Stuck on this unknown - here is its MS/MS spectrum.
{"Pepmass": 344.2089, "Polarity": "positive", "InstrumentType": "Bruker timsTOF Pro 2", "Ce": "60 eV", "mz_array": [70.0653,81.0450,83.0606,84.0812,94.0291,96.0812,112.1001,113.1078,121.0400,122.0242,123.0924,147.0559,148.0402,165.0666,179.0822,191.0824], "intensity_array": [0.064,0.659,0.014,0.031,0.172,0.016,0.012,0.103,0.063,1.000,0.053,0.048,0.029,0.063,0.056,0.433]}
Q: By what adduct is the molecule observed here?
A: [M+H]+
Q: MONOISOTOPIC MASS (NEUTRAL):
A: 343.2008
Q: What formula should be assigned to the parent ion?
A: C18H26N5O2+
Q: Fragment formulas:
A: 191.0824 C10H11N2O2+; 122.0242 C6H4NO2+; 81.0450 C4H5N2+
Q: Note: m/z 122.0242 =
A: C6H4NO2+
Q: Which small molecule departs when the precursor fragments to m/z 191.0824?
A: C8H15N3
Q: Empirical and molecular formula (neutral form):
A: C18H25N5O2
Q: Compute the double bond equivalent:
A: 9
Q: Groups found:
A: amide, tertiary amine, pyridine, imidazole
Q: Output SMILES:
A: CC(C)n1ccnc1CN1CCCN(C(=O)c2cccnc2O)CC1
Q: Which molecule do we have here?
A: 3-(4-{[1-(propan-2-yl)-1H-imidazol-2-yl]methyl}-1,4-diazepane-1-carbonyl)pyridin-2-ol
